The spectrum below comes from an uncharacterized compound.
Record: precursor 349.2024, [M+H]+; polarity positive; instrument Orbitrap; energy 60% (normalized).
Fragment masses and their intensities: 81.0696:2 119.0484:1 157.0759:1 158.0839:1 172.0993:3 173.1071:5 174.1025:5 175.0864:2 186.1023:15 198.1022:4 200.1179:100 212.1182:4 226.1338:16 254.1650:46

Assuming [M+H]+, subtracting the adduct gives 349.2024 - 1.0073 = 348.1951 Da for the neutral.
Only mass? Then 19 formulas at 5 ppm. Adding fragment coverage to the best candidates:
C21H24N4O +0.3 ppm, 100%
C18H25FN4O2 -3.0 ppm, 100%
C14H21FN10 +4.8 ppm, 99%
Coverage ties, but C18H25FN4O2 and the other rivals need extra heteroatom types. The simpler C21H24N4O is right (+0.3 ppm; RDBE 12).
Fragment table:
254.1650 C16H20N3+, loss of C5H5NO
226.1338 C14H16N3+, loss of C7H9NO
212.1182 C13H14N3+, loss of C8H11NO
200.1179 C12H14N3+, loss of C9H11NO
186.1023 C11H12N3+, loss of C10H13NO
174.1025 C10H12N3+, loss of C11H13NO
173.1071 C11H13N2+, loss of C10H12N2O
Substructure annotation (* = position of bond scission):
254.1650 *CC1CCCN(c2ccc3c(C)cc(C)nc3n2)C1
174.1025 *N(*)c1ccc2c(C)cc(C)nc2n1
So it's Cc1cc(C)c2ccc(N3CCCC(COc4ccncc4)C3)nc2n1, which fits C21H24N4O.
